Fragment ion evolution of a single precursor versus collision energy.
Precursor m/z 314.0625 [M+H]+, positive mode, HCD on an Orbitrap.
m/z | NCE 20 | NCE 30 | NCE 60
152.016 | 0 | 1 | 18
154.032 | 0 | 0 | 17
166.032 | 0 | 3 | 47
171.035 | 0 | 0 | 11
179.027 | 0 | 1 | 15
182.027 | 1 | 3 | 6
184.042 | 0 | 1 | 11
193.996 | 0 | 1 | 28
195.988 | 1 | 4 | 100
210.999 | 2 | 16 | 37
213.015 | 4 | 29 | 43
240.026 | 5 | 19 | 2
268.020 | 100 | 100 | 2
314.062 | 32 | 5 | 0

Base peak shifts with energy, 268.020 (C10H10N3O2S2+) first, then 195.988 (C8H6NOS2+) at the top of the ramp.
Q: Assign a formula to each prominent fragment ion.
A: 268.020 C10H10N3O2S2+; 240.026 C9H10N3OS2+; 213.015 C8H9N2OS2+; 210.999 C8H7N2OS2+; 195.988 C8H6NOS2+; 193.996 C8H6N2S2+; 179.027 C8H7N2OS+
Q: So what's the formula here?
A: C12H15N3O3S2
Q: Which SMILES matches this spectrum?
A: CCOC(=O)CSc1nc2sc(C)c(C)c2c(=O)n1N
